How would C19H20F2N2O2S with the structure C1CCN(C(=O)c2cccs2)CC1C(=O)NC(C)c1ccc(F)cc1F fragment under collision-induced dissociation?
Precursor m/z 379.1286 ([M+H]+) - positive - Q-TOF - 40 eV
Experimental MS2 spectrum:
Tall, over 30%: 141.0516 [C8H7F2+], 110.9902 [C5H3OS+]
Medium, 5 to 30%: 222.0592 [C11H12NO2S+], 194.0642, 121.0452 [C8H6F+]
Short, up to 5%: 101.0389 [C8H5+]
Ion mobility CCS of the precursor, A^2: 187.4
